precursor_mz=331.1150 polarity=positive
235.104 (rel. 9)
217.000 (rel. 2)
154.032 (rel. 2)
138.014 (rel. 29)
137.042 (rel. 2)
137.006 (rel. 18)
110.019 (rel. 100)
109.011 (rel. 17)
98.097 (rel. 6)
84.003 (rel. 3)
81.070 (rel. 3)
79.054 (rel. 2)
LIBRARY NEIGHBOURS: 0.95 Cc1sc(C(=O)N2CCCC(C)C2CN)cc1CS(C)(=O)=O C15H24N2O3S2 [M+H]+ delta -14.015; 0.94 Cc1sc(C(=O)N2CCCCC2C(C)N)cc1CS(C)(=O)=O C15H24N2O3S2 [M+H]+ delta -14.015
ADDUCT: [M+H]+
FORMULA: C14H22N2O3S2
RDBE: 5
SMILES: O=S(C)(=O)Cc1cc(C(=O)N2CCCCC2CN)sc1C
INSTRUMENT: Bruker timsTOF Pro 2
COLLISION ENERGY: 60 eV
CCS: 184.4
